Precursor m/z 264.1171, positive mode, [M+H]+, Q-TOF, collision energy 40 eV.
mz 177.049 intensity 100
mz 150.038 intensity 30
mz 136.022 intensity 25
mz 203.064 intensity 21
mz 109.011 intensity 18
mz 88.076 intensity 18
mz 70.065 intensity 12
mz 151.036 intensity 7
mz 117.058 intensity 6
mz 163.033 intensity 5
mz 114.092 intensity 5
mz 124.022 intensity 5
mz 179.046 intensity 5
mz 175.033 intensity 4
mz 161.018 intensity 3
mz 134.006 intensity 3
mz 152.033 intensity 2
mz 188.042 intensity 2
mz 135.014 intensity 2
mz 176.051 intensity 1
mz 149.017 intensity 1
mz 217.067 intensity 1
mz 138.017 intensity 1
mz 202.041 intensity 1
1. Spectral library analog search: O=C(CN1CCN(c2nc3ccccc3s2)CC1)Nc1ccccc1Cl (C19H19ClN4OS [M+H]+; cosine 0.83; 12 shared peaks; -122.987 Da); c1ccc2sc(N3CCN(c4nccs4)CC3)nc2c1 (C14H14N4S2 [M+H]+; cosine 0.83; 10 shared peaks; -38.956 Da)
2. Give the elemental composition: C13H17N3OS
3. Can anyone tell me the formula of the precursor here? C13H18N3OS+
4. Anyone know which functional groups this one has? alcohol; tertiary amine; benzene ring; piperazine; thiazole
5. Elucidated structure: OCCN1CCN(c2nc3ccccc3s2)CC1
